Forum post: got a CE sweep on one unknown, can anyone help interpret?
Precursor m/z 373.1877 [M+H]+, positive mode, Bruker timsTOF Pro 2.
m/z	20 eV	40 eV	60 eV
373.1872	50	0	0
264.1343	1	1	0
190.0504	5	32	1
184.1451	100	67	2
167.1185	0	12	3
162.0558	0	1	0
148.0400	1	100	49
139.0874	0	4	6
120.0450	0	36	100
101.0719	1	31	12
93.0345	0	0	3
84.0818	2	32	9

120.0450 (C7H6NO+) becomes the base peak at high energy, while 184.1451 (C9H18N3O+) holds that role at low energy.
Chemical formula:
C19H24N4O4
Compound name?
2-{2-oxo-2-[4-(2-oxo-1,3-diazinan-1-yl)piperidin-1-yl]ethyl}-3,4-dihydro-2H-1,4-benzoxazin-3-one
Structure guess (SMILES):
O=C1Nc2ccccc2OC1CC(=O)N1CCC(N2CCCNC2=O)CC1
